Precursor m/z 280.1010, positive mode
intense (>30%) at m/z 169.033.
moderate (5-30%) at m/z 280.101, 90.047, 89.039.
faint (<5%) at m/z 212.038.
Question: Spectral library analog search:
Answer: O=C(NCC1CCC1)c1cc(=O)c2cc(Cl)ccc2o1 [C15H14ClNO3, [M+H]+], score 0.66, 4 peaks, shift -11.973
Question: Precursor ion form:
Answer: [M+H-H2O]+
Question: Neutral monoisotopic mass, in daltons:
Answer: 297.1035
Question: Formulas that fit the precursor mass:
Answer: C11H20FNO5S (-1.1 ppm), C12H13F2N5O2 (+1.9 ppm), C14H19NO4S (+2.7 ppm), C11H18ClF2N3O2 (-4.3 ppm); 29 CHNOPSFCl formulas within 10 ppm
Question: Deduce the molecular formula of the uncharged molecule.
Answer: C14H19NO4S
Question: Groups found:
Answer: amide, sulfone, alcohol, benzene ring
Question: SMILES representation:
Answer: CC(O)(C(=O)NCc1cccc(S(C)(=O)=O)c1)C1CC1
Question: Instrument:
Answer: Bruker timsTOF Pro 2
Question: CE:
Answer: 20/40/60 eV combined
Question: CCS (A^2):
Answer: 165.0
